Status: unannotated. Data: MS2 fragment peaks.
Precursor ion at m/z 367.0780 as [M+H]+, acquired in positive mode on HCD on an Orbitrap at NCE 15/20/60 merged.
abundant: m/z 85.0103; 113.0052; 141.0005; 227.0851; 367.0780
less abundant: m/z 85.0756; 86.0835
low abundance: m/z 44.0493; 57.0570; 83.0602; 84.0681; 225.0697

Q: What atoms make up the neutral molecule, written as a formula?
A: C16H18N2O4S2
Q: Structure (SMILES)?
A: O=S(=O)(c1ccccc1)N1CCN(C(C(=O)O)c2ccsc2)CC1
